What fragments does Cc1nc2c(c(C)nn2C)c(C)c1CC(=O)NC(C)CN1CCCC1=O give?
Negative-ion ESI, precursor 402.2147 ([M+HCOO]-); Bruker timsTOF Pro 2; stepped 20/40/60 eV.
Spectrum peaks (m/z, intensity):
>30%: 188.119 [C11H14N3-] / 356.210 [C19H26N5O2-]
5-30%: 173.096
CCS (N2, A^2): 202.5
